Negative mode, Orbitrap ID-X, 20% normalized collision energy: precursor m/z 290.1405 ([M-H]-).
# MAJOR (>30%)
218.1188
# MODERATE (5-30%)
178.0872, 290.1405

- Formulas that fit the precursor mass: C9H21N7O2S (+0.1 ppm), C13H22FNO5 (-1.5 ppm), C16H21NO4 (+2.5 ppm), C14H23F2NOS (+3.2 ppm); 7 CHNOPSFCl formulas within 5 ppm
- what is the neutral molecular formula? C16H21NO4
- Peak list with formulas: 218.1188 C13H16NO2-; 178.0872 C10H12NO2-
- Structure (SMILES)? c1(CN(CCC(=O)O)C(=O)C2CCOCC2)ccccc1
